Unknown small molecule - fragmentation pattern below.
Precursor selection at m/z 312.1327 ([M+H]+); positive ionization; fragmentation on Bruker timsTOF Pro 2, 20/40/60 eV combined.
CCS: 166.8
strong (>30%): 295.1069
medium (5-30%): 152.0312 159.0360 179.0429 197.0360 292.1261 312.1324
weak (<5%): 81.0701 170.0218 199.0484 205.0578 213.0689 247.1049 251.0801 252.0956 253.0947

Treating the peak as [M+H]+ leaves a neutral of 312.1327 - 1.0073 = 311.1254 Da.
10 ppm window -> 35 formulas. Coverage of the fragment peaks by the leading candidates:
C10H14FN9O2 -0.1 ppm, 94%
C15H16F3N3O +2.8 ppm, 94%
C9H18FN5O6 +4.2 ppm, 92%
Candidates C15H16F3N3O and C10H14FN9O2 share identical fragment coverage; final call C15H16F3N3O (+2.8 ppm, RDBE 8).
Product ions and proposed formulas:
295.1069 C15H14F3N2O+, loss of ammonia (H3N)
292.1261 C15H16F2N3O+, loss of hydrogen fluoride (FH)
252.0956 C12H12F2N3O+, loss of C3H5F
251.0801 C13H10F3N2+, loss of C2H7NO
199.0484 C9H6F3N2+, loss of C6H11NO
170.0218 C8H3F3N+, loss of C7H14N2O
152.0312 C8H4F2N+, loss of C7H13FN2O
Assign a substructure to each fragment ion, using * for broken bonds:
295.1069 *C(=O)CC1CCCN(c2ccc(C(F)(F)F)c(C#N)c2)C1
251.0801 *C1CCCN(c2ccc(C(F)(F)F)c(C#N)c2)C1
170.0218 *c1ccc(C(F)(F)F)c(C#N)c1
Hence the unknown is C1CCN(c2ccc(C(F)(F)F)c(C#N)c2)CC1CC(N)=O, corresponding to C15H16F3N3O.
